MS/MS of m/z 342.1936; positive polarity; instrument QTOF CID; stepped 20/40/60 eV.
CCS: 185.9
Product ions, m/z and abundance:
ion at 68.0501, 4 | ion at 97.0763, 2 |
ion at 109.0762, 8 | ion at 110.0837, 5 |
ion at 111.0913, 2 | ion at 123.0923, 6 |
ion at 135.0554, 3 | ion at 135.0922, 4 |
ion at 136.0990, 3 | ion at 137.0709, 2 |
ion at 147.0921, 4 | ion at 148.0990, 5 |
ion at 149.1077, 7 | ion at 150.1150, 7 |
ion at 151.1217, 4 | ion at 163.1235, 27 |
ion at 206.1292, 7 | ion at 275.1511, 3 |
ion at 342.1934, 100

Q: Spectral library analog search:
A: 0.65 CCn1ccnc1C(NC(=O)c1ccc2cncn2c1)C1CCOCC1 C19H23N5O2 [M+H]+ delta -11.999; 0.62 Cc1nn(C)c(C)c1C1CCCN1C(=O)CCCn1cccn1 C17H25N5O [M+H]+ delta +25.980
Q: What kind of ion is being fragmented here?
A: [M+H]+
Q: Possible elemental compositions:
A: C18H23N5O2 (+3.4 ppm), C15H24F5N3 (-8.0 ppm), C12H28FN5O3S (-9.9 ppm); 31 CHNOPSFCl formulas within 10 ppm
Q: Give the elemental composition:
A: C18H23N5O2
Q: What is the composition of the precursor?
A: C18H24N5O2+
Q: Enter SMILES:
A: Cc1nc(C2CCCN(C(=O)c3cc(=O)[nH]c(C4CC4)n3)C2)[nH]c1C
